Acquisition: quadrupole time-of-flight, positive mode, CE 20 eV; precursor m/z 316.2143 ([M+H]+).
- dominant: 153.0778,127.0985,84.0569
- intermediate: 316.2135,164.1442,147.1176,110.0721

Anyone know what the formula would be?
C17H25N5O
Proposed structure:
Cc1cccc(C(C)(C)CNC(=O)NC(C)c2nncn2C)c1
